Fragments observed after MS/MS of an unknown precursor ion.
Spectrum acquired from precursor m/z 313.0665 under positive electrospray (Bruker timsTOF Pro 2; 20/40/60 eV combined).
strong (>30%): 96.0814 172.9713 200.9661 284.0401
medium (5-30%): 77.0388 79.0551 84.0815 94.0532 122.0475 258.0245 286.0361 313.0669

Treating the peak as [M+H]+ leaves a neutral of 313.0665 - 1.0073 = 312.0592 Da.
Allowing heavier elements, C12H17BrN4O fits at +2.1 ppm (RDBE 6).
Interpreting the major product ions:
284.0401 C11H15BrN3O+, loss of CH3N
258.0245 C9H13BrN3O+, loss of C3H5N
200.9661 C6H6BrN2O+, loss of C6H12N2
172.9713 C5H6BrN2+, loss of C7H12N2O
122.0475 C6H6N2O+, loss of C6H12BrN2
96.0814 C6H10N+, loss of C6H8BrN3O
84.0815 C5H10N+, loss of C7H8BrN3O
Substructure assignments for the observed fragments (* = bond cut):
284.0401 *CC1(*)CC(NC(=O)Cc2c(Br)cnn2C)C1
258.0245 *CC(C*)NC(=O)Cc1c(Br)cnn1C
200.9661 *C(=O)Cc1c(Br)cnn1C
172.9713 *Cc1c(Br)cnn1C
We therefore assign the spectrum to Cn1ncc(Br)c1CC(=O)NC1CC2(C1)CC2N, a compound of formula C12H17BrN4O.
